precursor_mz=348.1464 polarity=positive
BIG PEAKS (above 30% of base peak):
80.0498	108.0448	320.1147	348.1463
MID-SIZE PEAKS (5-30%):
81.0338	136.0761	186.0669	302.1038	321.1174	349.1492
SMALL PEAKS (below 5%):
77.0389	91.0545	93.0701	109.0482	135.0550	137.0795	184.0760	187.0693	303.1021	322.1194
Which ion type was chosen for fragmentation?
[M+H]+
Formula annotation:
C19H17N5O2
Q: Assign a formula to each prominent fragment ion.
320.1147 C17H14N5O2+; 302.1038 C17H12N5O+; 136.0761 C8H10NO+; 108.0448 C6H6NO+; 80.0498 C5H6N+
Key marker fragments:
77.0389 = phenyl
Inferred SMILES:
CCOc1cccc(Cn2cnc3c(cnn3-c3ccccc3)c2=O)n1
Instrument:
Bruker timsTOF Pro 2
Collision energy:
stepped 20/40/60 eV
CCS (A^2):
185.3
